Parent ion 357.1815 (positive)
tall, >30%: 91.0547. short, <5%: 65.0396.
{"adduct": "[M+H]+", "candidate_formulas": "C13H30ClN4O3P (-0.5 ppm), C20H24N2O4 (+1.7 ppm), C15H25ClN6O2 (+4.1 ppm), C11H23F3N8S (+6.7 ppm), C13H29N2O7P (+8.4 ppm); 61 CHNOPSFCl formulas within 10 ppm", "formula": "C20H24N2O4", "precursor_ion": "C20H25N2O4+", "fragments": "91.0547 C7H7+", "rdbe": "10", "smiles": "c1cc(C(=O)NCC2(CCO)CCOC2)cc(OCc2ccccc2)n1", "name": "2-(benzyloxy)-N-{[3-(2-hydroxyethyl)oxolan-3-yl]methyl}pyridine-4-carboxamide", "instrument": "Bruker timsTOF Pro 2", "collision_energy": "60 eV", "ccs": "189.7"}
